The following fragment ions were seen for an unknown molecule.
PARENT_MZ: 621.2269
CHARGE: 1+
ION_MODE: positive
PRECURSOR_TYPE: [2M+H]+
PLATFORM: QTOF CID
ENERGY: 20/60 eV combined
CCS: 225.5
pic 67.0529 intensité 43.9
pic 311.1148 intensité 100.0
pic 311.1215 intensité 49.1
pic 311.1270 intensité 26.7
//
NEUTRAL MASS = 310.1084
PRECURSOR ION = C30H39Cl2N4O6+
FRAGMENTS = 311.1148 C15H20ClN2O3+, 67.0529 C5H7+
FORMULA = C15H19ClN2O3
RDBE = 7
GROUPS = carboxylic acid, amide, secondary amine, benzene ring, pyrrolidine, aryl chloride
SMILES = O=C(O)CNC1(C)CCN(C(=O)Cc2cccc(Cl)c2)C1
NAME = 2-({1-[2-(3-chlorophenyl)acetyl]-3-methylpyrrolidin-3-yl}amino)acetic acid
